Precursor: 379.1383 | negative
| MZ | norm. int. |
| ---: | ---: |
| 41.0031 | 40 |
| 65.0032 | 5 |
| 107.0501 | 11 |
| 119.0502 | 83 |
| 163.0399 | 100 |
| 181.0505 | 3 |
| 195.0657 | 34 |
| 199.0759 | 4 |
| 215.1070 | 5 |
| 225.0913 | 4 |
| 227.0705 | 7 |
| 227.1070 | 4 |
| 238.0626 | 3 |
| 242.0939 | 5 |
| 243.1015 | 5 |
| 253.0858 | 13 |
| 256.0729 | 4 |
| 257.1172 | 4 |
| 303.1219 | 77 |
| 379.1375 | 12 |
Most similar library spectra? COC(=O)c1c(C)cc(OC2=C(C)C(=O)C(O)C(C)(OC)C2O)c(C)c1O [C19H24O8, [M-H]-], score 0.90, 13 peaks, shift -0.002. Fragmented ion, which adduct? [M-H]-. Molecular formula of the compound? C19H24O8. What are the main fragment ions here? 303.1219 C17H19O5-, 195.0657 C10H11O4-, 163.0399 C9H7O3-, 119.0502 C8H7O-, 41.0031 C2HO-. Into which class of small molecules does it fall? Benzenoids > Benzene and substituted derivatives > Benzoic acids and derivatives. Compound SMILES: c1(C(=O)OC)c(C)cc(O)c(C)c1OC1C(=O)C(C)=C(O)C(O)C1(C)OC. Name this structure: methyl 2-(4,5-dihydroxy-6-methoxy-3,6-dimethyl-2-oxocyclohex-3-en-1-yl)oxy-4-hydroxy-3,6-dimethylbenzoate. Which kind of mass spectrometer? Orbitrap ID-X, MSn scans merged into one pseudo-MS2. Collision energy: merged NCE 20/30/40/60.
